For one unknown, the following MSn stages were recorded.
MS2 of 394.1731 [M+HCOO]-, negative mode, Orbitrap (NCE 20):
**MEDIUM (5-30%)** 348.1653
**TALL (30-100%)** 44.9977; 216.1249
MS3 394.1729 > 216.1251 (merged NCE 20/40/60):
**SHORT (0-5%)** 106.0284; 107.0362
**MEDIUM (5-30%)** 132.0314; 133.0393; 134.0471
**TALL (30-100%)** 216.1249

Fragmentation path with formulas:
C17H24N5O6- -(C6H10O6)-> C11H14N5-
{"formula": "C16H23N5O4", "class": "Nucleosides, nucleotides, and analogues > Purine nucleosides", "smiles": "OCC1OC(n2cnc3c(NC4CCCCC4)ncnc32)C(O)C1O", "name": "N6-Cyclohexyladenosine"}
